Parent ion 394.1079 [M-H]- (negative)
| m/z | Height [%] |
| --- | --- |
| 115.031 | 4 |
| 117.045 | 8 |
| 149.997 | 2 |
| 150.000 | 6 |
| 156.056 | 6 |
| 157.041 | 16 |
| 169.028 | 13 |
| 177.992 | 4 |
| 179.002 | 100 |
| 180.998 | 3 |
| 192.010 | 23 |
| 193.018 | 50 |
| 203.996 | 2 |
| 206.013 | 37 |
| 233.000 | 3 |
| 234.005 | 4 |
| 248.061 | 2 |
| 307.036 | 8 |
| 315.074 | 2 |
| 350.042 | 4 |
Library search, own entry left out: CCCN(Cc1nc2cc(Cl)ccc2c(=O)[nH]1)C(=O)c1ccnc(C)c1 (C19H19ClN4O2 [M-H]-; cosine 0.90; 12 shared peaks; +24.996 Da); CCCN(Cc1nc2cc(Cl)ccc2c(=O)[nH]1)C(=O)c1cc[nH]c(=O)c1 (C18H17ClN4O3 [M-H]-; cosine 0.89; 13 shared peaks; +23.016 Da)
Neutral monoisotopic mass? 395.1149
Formula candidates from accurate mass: C20H18ClN5O2 (+0.7 ppm), C17H28Cl2NO3P (-8.1 ppm), C11H27FN3O5PS2 (+9.6 ppm); 147 CHNOPSFCl formulas within 10 ppm
Suggest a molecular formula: C20H18ClN5O2
Parent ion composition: C20H17ClN5O2-
Suggested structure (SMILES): CCCN(Cc1nc2cc(Cl)ccc2c(=O)[nH]1)C(=O)c1ccn2ccnc2c1
Compound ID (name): N-[(7-chloro-4-oxo-3,4-dihydroquinazolin-2-yl)methyl]-N-propylimidazo[1,2-a]pyridine-7-carboxamide
Instrument: Bruker timsTOF Pro 2
Which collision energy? 60 eV
CCS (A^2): 196.7
